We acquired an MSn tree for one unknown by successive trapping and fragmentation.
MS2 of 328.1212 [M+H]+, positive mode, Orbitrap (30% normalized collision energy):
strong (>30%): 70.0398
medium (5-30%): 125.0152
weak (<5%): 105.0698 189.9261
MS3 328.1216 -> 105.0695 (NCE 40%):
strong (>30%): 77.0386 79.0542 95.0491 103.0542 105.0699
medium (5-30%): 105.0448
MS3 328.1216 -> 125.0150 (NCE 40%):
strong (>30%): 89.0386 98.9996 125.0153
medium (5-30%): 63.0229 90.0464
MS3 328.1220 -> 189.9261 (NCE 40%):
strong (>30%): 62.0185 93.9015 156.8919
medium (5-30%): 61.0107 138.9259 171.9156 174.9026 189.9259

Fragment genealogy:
C18H19ClN3O+ -(C10H10ClN3O)-> C8H9+
C18H19ClN3O+ -(C11H13N3O)-> C7H6Cl+
FORMULA	C18H18ClN3O
SMILES	CC(O)(c1ccccc1)C(Cc1ccc(Cl)cc1)n1cncn1
NAME	Brassinazole
